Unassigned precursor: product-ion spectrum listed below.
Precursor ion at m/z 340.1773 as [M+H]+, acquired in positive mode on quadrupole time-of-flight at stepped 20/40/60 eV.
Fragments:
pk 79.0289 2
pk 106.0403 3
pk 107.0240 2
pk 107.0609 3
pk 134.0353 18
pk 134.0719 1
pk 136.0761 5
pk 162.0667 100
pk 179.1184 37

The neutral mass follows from [M+H]+ as 340.1773 - 1.0073 = 339.1700 Da.
The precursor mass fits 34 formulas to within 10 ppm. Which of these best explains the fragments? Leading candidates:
C18H21N5O2 +1.5 ppm, 100%
C13H22ClN9 +4.0 ppm, 100%
C16H20F3N5 +8.7 ppm, 100%
Product-ion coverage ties C18H21N5O2 with C13H22ClN9; formula assigned as C18H21N5O2 (+1.5 ppm, RDBE 11).
Consistent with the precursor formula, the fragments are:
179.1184 C10H15N2O+, loss of C8H7N3O
162.0667 C8H8N3O+, loss of C10H14N2O
136.0761 C8H10NO+, loss of C10H12N4O
134.0353 C6H4N3O+, loss of C12H18N2O
Confirmed: O=C(Nc1cnc(C2CC2)nc1)N1CCN(c2ccc(O)cc2)CC1 (C18H21N5O2).
